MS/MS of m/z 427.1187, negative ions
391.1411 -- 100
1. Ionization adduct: [M+Cl]-
2. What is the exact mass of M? 392.1485
3. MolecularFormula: C21H20N4O4
4. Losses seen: ClH (hydrogen chloride) to 391.1411
5. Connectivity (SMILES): CN1C(=O)COc2cc(NC(=O)CCCc3nc(=O)c4ccccc4[nH]3)ccc21
6. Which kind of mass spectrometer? Orbitrap ID-X
7. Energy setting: 20% (normalized)
